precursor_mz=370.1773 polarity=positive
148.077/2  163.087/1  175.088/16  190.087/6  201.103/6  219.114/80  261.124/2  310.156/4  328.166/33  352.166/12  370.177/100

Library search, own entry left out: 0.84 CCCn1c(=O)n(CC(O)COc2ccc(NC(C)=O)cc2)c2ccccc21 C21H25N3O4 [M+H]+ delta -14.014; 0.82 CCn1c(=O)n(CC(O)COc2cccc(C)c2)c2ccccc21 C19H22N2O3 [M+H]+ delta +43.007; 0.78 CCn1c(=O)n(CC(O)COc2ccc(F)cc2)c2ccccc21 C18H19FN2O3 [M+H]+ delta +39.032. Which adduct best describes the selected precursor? [M+H]+. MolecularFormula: C20H23N3O4. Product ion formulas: 328.166 C18H22N3O3+; 219.114 C12H15N2O2+; 175.088 C10H11N2O+. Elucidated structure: CCn1c(=O)n(CC(O)COc2ccc(NC(C)=O)cc2)c2ccccc21. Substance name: N-{4-[3-(3-ethyl-2-oxo-2,3-dihydro-1H-1,3-benzodiazol-1-yl)-2-hydroxypropoxy]phenyl}acetamide. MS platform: Bruker timsTOF Pro 2. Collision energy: 20 eV. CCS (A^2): 181.5.
